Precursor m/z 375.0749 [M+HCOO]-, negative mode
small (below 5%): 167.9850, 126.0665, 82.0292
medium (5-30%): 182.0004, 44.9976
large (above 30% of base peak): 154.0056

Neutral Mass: 330.0771
Formula: C17H15ClN2O3
Precursor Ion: C18H16ClN2O5-
Smiles: CC(NC(=O)Cn1c(=O)oc2ccc(Cl)cc21)c1ccccc1
Instrument: Orbitrap ID-X
Collision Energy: NCE 60
